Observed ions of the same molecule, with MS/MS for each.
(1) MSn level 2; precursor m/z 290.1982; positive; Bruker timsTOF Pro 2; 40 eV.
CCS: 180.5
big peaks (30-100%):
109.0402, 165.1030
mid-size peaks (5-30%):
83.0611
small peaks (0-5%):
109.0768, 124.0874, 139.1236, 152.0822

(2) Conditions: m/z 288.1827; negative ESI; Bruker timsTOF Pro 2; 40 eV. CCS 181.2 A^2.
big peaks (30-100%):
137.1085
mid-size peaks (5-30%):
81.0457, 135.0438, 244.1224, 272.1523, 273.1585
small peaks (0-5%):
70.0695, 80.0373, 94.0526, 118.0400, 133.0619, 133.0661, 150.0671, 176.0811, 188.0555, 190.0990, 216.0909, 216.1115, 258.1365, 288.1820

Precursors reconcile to 289.1909 from 290.1982 as [M+H]+; 289.1900 from 288.1827 as [M-H]-.
Question: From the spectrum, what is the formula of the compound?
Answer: C15H23N5O
Question: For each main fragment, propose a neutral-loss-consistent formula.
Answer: from the [M+H]+ precursor, 165.1030 C9H13N2O+, 152.0822 C7H10N3O+, 109.0402 C5H5N2O+, 83.0611 C4H7N2+
Question: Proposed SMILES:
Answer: CCCCn1cc(C(=O)Nc2cnn(C)c2CC)c(C)n1
